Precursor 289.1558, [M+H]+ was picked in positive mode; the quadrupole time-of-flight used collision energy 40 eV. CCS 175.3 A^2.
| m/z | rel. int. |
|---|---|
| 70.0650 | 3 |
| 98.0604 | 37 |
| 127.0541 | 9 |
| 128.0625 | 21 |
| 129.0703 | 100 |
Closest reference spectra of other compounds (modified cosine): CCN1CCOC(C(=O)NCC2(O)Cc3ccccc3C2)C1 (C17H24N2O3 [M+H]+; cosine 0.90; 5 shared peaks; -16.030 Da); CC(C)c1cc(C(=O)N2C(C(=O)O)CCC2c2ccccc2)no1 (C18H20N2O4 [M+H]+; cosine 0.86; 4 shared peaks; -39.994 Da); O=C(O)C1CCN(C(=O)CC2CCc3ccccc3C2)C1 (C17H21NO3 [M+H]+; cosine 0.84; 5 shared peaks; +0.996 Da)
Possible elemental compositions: C16H20N2O3 (+3.9 ppm), C16H20F4 (-5.5 ppm), C13H24ClF3O (+6.1 ppm); 21 CHNOPSFCl formulas within 10 ppm
What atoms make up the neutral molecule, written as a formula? C16H20N2O3
Give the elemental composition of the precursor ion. C16H21N2O3+
Annotate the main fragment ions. 129.0703 C10H9+, 128.0625 C10H8+, 127.0541 C10H7+, 98.0604 C5H8NO+
Hallmark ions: 70.0650 = pyrrolinium (proline/pyrrolidine immonium)
Best-matching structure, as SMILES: CN1C(=O)CCC1C(=O)NCC1(O)Cc2ccccc2C1
